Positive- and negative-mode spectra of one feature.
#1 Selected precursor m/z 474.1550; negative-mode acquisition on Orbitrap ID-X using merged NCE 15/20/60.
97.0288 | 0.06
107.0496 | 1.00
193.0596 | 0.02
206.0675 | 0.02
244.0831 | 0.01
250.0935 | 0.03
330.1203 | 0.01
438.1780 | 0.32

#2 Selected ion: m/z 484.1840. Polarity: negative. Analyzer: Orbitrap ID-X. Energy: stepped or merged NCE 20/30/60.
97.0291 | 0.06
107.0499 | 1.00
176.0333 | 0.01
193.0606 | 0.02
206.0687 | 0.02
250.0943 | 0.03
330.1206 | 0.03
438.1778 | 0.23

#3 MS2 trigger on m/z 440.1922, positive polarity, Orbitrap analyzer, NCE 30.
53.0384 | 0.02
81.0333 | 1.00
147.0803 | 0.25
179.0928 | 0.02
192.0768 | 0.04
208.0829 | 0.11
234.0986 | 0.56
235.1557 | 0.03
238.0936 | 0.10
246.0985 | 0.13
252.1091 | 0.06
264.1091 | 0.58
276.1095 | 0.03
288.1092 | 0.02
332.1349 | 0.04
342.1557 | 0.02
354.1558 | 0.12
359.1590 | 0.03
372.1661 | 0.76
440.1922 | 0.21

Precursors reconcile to 439.1856 from 474.1550 as [M+Cl]-; 439.1858 from 484.1840 as [M+HCOO]-; 439.1849 from 440.1922 as [M+H]+.
formula: C22H25N5O5
fragments: from the [M+Cl]- precursor, 438.1780 C22H24N5O5-; 250.0935 C10H12N5O3-; 107.0496 C7H7O-
smiles: Cn1c(=O)n(C)c(=O)c2c1nc(NCc1ccco1)n2CC(O)COc1ccccc1C
